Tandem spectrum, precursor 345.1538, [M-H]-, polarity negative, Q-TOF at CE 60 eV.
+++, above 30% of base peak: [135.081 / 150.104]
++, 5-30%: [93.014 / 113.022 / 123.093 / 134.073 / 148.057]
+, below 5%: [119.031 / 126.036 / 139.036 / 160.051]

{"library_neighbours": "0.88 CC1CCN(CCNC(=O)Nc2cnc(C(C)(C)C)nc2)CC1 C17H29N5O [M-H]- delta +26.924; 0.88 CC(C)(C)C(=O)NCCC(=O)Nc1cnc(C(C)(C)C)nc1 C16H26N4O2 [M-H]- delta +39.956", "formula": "C18H20F2N4O", "fragments": "150.104 C8H12N3-, 148.057 C9H7FN-, 134.073 C7H8N3-, 113.022 C6H3F2-, 93.014 C6H2F-", "groups": "urea; benzene ring; pyrimidine; aryl fluoride", "smiles": "CC(C)(C)c1ncc(NC(=O)N2CCc3c(F)ccc(F)c3C2)cn1"}
